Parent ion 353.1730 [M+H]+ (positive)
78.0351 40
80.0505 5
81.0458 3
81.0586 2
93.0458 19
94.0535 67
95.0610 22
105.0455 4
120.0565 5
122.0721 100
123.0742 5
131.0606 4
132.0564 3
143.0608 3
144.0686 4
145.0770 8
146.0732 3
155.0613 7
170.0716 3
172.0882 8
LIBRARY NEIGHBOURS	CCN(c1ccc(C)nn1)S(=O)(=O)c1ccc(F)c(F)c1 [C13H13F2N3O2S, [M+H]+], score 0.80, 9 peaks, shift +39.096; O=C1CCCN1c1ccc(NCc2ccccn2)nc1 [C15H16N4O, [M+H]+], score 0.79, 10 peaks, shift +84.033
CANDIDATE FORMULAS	C15H21FN6O3 (-0.5 ppm), C18H20N6O2 (+2.7 ppm), C10H24N8O4S (+4.5 ppm), C18H22F6 (+9.0 ppm), C16H19F3N6 (+9.6 ppm); 56 CHNOPSFCl formulas within 10 ppm
FORMULA	C18H20N6O2
FRAGMENTS	122.0721 C6H8N3+; 94.0535 C5H6N2+; 78.0351 C5H4N+
RDBE	12
SMILES	COC1(c2nc(-c3ccccn3)no2)CCN(Cc2ncccn2)CC1
INSTRUMENT	Bruker timsTOF Pro 2
COLLISION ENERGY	60 eV
CCS	187.9
